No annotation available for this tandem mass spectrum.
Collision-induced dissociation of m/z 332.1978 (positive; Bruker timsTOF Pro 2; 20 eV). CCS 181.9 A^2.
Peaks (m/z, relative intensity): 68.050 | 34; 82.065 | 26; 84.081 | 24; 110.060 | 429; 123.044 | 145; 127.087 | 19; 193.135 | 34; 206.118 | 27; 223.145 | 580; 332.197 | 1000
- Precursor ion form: [M+H]+
- Which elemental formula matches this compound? C18H25N3O3
- Suggested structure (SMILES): C1CC(NC(=O)c2cc(C)oc2C)CCN1Cc1c(C)noc1C
